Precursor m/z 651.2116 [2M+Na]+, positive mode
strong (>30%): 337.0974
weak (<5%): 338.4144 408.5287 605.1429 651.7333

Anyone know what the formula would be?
C14H19FN2O3S
MS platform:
Bruker timsTOF Pro 2
Which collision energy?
20 eV
CCS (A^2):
253.2
